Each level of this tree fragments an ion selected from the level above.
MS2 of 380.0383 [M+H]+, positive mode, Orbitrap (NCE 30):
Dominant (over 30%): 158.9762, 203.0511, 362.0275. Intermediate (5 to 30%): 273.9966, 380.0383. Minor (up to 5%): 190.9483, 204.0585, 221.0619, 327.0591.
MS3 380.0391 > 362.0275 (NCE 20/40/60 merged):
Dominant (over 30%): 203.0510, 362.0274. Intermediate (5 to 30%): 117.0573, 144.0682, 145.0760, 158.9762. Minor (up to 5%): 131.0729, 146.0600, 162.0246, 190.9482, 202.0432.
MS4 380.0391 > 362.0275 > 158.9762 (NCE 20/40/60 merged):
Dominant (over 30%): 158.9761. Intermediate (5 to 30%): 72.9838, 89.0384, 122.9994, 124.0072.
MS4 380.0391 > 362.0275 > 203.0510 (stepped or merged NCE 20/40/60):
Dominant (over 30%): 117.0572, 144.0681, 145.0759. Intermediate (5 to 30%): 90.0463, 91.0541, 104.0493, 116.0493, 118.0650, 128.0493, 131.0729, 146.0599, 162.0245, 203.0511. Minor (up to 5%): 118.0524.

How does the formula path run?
C17H16Cl2N3OS+ -(H2O)-> C17H14Cl2N3S+ -(C10H9N3S)-> C7H5Cl2+
C17H16Cl2N3OS+ -(H2O)-> C17H14Cl2N3S+ -(C7H5Cl2)-> C10H9N3S+
FORMULA: C17H15Cl2N3OS
SMILES: Cn1c(SCc2c(Cl)cccc2Cl)nnc1C(O)c1ccccc1
